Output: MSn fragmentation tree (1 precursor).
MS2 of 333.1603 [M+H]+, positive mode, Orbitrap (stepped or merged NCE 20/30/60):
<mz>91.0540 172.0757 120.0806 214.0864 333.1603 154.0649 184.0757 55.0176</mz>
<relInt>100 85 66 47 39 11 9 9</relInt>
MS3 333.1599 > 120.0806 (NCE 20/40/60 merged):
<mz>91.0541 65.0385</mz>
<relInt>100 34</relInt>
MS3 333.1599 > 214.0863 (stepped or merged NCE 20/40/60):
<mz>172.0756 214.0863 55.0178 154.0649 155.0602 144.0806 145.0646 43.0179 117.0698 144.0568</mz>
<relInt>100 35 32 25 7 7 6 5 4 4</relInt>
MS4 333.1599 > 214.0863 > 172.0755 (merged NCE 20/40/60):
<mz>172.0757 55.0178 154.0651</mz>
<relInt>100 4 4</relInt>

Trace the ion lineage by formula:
C21H21N2O2+ -(C13H11NO2)-> C8H10N+
C21H21N2O2+ -(C8H9N)-> C13H12NO2+ -(C2H2O)-> C11H10NO+
So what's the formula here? C21H20N2O2
Can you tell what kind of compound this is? Benzoxazines
Output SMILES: CC(=O)Nc1cccc2ccc3c(c12)CN(Cc1ccccc1)CO3
Name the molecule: N-(2-benzyl-2,3-dihydro-1H-naphtho[1,2-e][1,3]oxazin-10-yl)acetamide
